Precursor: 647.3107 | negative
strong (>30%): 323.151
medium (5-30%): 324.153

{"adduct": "[2M-H]-", "formula": "C18H20N4O2", "instrument": "Bruker timsTOF Pro 2", "collision_energy": "20 eV", "ccs": "255.0"}
